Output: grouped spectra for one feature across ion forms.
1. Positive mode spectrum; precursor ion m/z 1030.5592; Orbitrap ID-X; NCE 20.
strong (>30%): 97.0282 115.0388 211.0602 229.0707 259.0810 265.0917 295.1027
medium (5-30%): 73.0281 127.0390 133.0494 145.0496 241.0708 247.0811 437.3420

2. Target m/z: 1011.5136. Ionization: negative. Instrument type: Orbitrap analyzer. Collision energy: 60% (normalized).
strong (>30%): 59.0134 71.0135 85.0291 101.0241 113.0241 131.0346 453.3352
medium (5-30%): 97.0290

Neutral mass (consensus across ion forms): 1012.5254 from 1030.5592 as [M+NH4]+; 1012.5209 from 1011.5136 as [M-H]-
- From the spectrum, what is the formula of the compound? C51H80O20
- Assign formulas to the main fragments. from the [M+NH4]+ precursor, 295.1027 C11H19O9+; 265.0917 C10H17O8+; 229.0707 C10H13O6+; 115.0388 C5H7O3+; 97.0282 C5H5O2+
- Deduced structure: C=C1CCC2(C(=O)O)CCC3(C)C(=CCC4C5(C)CCC(OC6OC(COC7OCC(O)C(OC8OCC(O)C(O)C8O)C7O)C(OC7OCC(O)C(O)C7O)C(O)C6O)C(C)(C)C5CCC43C)C2C1C
